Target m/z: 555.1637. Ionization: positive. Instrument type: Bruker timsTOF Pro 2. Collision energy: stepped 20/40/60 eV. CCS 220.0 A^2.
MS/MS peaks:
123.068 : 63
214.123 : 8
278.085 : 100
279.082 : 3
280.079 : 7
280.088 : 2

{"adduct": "[2M+H]+", "neutral_mass": "277.0773", "formula": "C14H15NO3S", "smiles": "Cn1ccc(CS(=O)(=O)Cc2ccccc2)cc1=O"}
